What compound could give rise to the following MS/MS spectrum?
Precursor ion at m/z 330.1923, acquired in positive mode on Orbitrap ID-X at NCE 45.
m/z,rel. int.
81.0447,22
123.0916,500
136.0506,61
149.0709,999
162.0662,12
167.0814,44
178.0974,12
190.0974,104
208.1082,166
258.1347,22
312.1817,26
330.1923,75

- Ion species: [M+H]+
- Neutral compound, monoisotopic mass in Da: 329.1852
- Identify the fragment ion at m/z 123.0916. C7H11N2+
- Which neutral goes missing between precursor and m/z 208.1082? C7H10N2
- Chemical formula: C17H23N5O2
- Notes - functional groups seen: amide, imidazole, pyrazole
- Assigned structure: Cn1nc(C2CCCOC2)cc1NC(=O)c1cnc2n1CCCC2
- Name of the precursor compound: N-[1-methyl-3-(oxan-3-yl)-1H-pyrazol-5-yl]-5H,6H,7H,8H-imidazo[1,2-a]pyridine-3-carboxamide
